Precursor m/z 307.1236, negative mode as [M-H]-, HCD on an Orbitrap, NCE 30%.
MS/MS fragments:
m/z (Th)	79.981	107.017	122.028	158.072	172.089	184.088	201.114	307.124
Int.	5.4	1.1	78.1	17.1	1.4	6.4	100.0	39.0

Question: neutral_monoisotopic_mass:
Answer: 308.1307
Question: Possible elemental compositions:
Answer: C14H20N4O2S (+0.6 ppm), C12H22FN2O4P (+2.4 ppm), C11H21FN4O3S (-3.1 ppm), C9H21ClN8S (+3.4 ppm); 17 CHNOPSFCl formulas within 5 ppm
Question: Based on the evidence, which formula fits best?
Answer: C14H20N4O2S
Question: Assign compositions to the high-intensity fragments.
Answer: 201.114 C11H13N4-, 184.088 C11H10N3-, 158.072 C9H8N3-, 122.028 C3H8NO2S-, 79.981 H2NO2S-
Question: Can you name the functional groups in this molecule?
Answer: sulfonamide, benzene ring, piperazine, imidazole
Question: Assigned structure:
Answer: CCCS(=O)(=O)N1CCN(c2nc3ccccc3[nH]2)CC1
